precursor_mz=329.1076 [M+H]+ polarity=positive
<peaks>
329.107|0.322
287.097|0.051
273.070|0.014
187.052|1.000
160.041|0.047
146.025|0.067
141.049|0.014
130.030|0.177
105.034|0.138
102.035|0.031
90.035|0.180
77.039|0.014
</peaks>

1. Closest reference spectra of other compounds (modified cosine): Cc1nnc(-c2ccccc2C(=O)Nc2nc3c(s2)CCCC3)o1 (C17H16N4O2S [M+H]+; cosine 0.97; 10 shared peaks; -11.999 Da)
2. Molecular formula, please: C16H16N4O2S
3. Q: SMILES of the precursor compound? CCc1nc(NC(=O)c2ccccc2-c2nnc(C)o2)sc1C
4. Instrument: Bruker timsTOF Pro 2
5. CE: 20/40/60 eV combined
6. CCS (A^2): 174.5
